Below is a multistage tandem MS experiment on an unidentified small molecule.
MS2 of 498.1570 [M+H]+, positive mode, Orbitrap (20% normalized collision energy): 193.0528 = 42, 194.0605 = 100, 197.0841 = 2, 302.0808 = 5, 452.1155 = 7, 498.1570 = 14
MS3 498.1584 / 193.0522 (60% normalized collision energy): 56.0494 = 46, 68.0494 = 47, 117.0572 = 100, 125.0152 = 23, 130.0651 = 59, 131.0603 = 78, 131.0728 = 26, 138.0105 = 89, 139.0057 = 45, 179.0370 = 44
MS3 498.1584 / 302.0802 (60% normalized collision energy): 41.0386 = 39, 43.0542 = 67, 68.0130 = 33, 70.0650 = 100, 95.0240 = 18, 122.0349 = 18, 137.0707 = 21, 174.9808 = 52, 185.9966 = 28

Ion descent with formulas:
C21H29ClN5O5S+, minus C11H19N3O5S gives C10H10ClN2+
formula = C21H28ClN5O5S
smiles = CCCn1cc(C(=O)NCC(=O)OCC)c(S(=O)(=O)N2CCN(c3ccccc3Cl)CC2)n1
name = ETHYL 2-[(3-{[4-(2-CHLOROPHENYL)PIPERAZIN-1-YL]SULFONYL}-1-PROPYL-1H-PYRAZOL-4-YL)FORMAMIDO]ACETATE
